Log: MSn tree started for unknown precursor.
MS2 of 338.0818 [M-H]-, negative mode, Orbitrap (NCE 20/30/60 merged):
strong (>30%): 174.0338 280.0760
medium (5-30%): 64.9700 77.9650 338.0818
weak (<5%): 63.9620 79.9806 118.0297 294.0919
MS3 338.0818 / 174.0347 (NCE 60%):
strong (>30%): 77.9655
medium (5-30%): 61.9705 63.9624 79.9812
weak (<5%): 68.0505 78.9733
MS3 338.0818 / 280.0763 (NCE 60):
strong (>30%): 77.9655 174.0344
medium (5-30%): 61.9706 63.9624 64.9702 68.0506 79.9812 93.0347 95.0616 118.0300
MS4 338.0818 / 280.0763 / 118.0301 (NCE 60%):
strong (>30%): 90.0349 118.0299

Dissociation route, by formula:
C14H16N3O5S-, minus C2H2O2 gives C12H14N3O3S-, minus C5H10N2O2S gives C7H4NO-
Q: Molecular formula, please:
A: C14H17N3O5S
Q: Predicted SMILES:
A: Cc1cnn(C)c1S(=O)(=O)NCc1cccc(OCC(=O)O)c1
